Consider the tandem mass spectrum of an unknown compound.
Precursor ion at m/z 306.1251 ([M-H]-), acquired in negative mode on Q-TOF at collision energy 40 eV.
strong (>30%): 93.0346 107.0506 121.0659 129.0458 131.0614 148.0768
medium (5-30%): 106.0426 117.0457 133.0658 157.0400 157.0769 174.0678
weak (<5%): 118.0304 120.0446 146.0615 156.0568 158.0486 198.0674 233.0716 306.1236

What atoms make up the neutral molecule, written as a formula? C18H17N3O2
Canonical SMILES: CC1Oc2ccccc2C1NC(=O)Cc1c[nH]c2ncccc12
